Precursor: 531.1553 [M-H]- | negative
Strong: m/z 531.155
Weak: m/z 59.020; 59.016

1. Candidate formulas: C19H32O17 (-2.6 ppm), C20H37Cl2F3O6S (-2.7 ppm), C27H27F3N2O4S (-3.4 ppm), C15H35Cl2FN6O7S (-4.4 ppm), C16H26ClF4N10O2P (+4.4 ppm); 279 CHNOPSFCl formulas within 5 ppm
2. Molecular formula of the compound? C27H27F3N2O4S
3. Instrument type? Orbitrap ID-X
4. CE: NCE 20%
